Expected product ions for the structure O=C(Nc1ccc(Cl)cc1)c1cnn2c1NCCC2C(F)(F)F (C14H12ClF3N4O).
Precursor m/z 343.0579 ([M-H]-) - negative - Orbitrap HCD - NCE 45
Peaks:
strong (>30%): 94.0405 120.0561 170.0529 247.0385
medium (5-30%): 126.0110 150.0466 196.0321 216.0382
